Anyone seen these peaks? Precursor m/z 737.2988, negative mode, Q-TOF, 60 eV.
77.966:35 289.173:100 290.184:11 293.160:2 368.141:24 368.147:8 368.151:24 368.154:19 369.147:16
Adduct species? [2M-H]-
Empirical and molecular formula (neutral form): C17H24FN3O3S
Report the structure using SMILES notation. NS(=O)(=O)N1CCC(C(=O)NC2CCC(c3ccc(F)cc3)C2)CC1
Substance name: N-[3-(4-fluorophenyl)cyclopentyl]-1-sulfamoylpiperidine-4-carboxamide
